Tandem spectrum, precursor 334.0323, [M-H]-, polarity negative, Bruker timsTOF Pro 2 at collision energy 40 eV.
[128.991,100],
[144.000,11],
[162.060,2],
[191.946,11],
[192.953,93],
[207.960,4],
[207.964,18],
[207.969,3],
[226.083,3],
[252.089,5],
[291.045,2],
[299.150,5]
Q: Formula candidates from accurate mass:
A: C13H15ClFNO4S (+0.4 ppm), C10H17F3NO2PS2 (+1.6 ppm), C9H14ClN7OS2 (+1.8 ppm); 96 CHNOPSFCl formulas within 10 ppm
Q: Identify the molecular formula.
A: C13H15ClFNO4S
Q: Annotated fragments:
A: 207.964 C6H4ClFNO2S-, 192.953 C6H3ClFO2S-, 191.946 C6H2ClFO2S-, 128.991 C6H3ClF-
Q: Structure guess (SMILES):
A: CC1CN(S(=O)(=O)c2cc(F)cc(Cl)c2)CCC1C(=O)O
